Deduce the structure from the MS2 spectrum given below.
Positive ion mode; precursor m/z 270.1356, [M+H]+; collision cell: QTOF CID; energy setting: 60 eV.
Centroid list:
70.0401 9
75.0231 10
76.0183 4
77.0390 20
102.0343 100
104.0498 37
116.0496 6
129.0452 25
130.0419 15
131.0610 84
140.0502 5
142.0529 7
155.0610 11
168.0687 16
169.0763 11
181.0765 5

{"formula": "C14H15N5O", "groups": "alcohol; aniline nitrogen; nitrile; benzene ring; pyrrolidine", "smiles": "c1cc(N2CCC(O)(Cn3ccnn3)C2)ccc1C#N"}
